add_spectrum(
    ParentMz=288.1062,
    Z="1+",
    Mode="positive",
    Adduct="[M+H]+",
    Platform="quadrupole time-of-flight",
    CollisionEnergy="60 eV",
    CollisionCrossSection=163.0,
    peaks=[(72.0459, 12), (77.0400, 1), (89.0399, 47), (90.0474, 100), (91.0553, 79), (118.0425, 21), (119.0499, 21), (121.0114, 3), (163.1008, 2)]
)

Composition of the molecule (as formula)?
C16H17NO2S
Annotation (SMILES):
CN(C)C(=O)c1cccc(CSc2ccc(O)cc2)c1
Exam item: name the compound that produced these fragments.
3-{[(4-hydroxyphenyl)sulfanyl]methyl}-N,N-dimethylbenzamide
